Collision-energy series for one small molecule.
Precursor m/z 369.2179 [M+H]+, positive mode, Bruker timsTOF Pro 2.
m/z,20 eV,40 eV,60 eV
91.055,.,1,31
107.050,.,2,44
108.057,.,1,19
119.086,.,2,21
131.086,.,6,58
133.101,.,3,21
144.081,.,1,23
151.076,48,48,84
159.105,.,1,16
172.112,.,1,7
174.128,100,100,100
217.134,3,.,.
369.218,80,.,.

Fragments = 174.128 C12H16N+, 159.105 C11H13N+, 151.076 C9H11O2+, 144.081 C10H10N+, 133.101 C10H13+, 131.086 C10H11+, 119.086 C9H11+, 108.057 C7H8O+
Formula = C22H28N2O3
Smiles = N(Cc1ccc(OC)c(OC)c1)C(=O)C(C)N1CCc2cc(C)ccc2C1
